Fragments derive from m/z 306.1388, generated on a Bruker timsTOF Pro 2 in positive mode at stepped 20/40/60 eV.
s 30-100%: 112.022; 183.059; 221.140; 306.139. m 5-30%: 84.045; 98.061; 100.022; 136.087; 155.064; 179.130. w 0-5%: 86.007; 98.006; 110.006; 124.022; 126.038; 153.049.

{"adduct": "[M+H]+", "formula": "C14H19N5OS", "smiles": "Cc1nnc(CN2CCOC(c3nccs3)C2)n1C1CC1"}
